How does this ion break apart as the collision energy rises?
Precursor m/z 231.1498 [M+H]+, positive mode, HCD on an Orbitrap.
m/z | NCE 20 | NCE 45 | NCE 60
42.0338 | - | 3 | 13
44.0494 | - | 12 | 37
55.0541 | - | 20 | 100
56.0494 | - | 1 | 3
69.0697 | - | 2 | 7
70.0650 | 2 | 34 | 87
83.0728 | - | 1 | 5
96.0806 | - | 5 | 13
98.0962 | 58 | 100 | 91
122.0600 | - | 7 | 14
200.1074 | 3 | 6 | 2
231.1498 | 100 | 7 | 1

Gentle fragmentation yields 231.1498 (C14H19N2O+) as the main ion, while stronger fragmentation makes 55.0541 (C4H7+) the main ion.
- Major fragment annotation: 98.0962 C6H12N+; 96.0806 C6H10N+; 70.0650 C4H8N+; 55.0541 C4H7+; 44.0494 C2H6N+; 42.0338 C2H4N+
- What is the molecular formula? C14H18N2O
- Output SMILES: CN1CCC(c2c[nH]c3ccc(O)cc23)CC1
